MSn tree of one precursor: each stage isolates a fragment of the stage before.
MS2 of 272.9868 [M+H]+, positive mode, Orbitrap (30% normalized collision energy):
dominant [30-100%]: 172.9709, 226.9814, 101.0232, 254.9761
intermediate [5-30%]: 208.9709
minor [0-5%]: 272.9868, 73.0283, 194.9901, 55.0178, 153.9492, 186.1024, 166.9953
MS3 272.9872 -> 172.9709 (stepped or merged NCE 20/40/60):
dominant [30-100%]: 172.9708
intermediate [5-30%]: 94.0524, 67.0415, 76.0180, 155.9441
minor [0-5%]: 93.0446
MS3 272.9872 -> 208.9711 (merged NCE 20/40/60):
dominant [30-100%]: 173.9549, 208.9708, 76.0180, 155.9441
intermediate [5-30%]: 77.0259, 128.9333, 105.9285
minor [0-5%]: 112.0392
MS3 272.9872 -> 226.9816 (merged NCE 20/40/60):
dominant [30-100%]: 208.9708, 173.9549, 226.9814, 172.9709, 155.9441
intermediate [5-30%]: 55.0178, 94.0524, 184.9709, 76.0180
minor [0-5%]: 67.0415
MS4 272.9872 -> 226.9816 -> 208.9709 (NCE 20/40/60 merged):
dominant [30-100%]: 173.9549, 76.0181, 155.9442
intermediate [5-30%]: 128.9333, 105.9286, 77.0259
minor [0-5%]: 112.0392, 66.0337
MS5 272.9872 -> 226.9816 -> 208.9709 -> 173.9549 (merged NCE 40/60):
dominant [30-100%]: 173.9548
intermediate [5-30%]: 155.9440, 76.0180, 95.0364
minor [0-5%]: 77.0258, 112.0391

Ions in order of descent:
C9H10BrN2O3+ -(C4H4O3)-> C5H6BrN2+
C9H10BrN2O3+ -(CH4O3)-> C8H6BrN2+
C9H10BrN2O3+ -(CH2O2)-> C8H8BrN2O+ -(H2O)-> C8H6BrN2+
formula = C9H9BrN2O3
smiles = O=C(O)CCC(=O)Nc1ccc(Br)cn1
name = Bikinin
